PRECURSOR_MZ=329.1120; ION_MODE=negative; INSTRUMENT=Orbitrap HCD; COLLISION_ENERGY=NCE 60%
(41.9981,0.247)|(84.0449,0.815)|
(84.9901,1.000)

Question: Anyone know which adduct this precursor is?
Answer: [M-H]-
Question: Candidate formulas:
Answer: C15H17F3N2O3 (+0.5 ppm), C21H18N2S (+0.6 ppm), C13H22F3O4P (-4.6 ppm); 34 CHNOPSFCl formulas within 5 ppm
Question: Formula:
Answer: C15H17F3N2O3
Question: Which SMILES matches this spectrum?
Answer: CC(CN1CCCC1=O)NC(=O)c1ccc(OC(F)(F)F)cc1
